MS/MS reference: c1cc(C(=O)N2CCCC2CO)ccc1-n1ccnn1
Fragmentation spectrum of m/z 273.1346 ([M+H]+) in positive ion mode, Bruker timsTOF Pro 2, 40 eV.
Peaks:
75.0236 <0.08> 89.0390 <0.30> 104.0264 <0.24> 116.0503 <0.67> 144.0452 <1.00> 187.1000 <0.03>.
